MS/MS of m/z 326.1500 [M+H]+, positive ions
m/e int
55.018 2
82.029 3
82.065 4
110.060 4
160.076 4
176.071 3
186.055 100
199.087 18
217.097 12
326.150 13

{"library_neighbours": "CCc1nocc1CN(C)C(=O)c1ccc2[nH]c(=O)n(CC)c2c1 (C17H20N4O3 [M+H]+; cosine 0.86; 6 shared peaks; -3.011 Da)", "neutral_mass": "325.1426", "formula": "C18H19N3O3", "smiles": "c1(C(=O)N(C)Cc2conc2CC)ccc2c(C)cc(=O)[nH]c2c1", "instrument": "Orbitrap ID-X", "collision_energy": "NCE 30%"}
